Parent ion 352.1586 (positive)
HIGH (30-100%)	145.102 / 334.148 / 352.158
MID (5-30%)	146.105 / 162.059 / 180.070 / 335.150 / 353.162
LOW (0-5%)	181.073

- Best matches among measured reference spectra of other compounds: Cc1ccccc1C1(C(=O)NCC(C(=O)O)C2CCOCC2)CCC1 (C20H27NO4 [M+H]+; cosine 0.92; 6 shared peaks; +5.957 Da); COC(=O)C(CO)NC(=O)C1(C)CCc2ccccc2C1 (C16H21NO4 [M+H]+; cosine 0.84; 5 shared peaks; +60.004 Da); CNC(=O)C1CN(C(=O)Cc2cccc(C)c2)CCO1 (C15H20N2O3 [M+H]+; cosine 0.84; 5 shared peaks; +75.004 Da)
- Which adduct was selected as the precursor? [M+H]+
- Monoisotopic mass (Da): 351.1504
- Possible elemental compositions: C19H21N5S (-1.3 ppm), C18H25NO4S (+2.5 ppm), C15H23F2NO6 (+5.6 ppm), C18H26ClN3S (-6.5 ppm); 54 CHNOPSFCl formulas within 10 ppm
- what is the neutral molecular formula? C18H25NO4S
- What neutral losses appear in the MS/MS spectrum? H2O (water) to 334.148
- Which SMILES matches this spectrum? CC1(C(=O)NCC2(O)CCS(=O)(=O)CC2)CCc2ccccc2C1
- Instrument: Bruker timsTOF Pro 2
- CE: 20 eV
- Collision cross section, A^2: 178.2
